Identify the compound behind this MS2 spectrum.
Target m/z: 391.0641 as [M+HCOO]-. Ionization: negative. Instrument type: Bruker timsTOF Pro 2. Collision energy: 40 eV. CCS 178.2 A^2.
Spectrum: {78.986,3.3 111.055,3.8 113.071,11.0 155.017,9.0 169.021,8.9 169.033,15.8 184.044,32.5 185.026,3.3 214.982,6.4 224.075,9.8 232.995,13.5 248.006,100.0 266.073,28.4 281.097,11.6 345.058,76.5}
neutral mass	346.0657
precursor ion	C14H19N2O7S2-
neutral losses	CH2O2 (formic acid from the adduct) to 345.058
formula	C13H18N2O5S2
rdbe	6
smiles	Cc1ccc(S(C)(=O)=O)cc1S(=O)(=O)N1CC(CC(N)=O)C1
name	2-[1-(5-methanesulfonyl-2-methylbenzenesulfonyl)azetidin-3-yl]acetamide
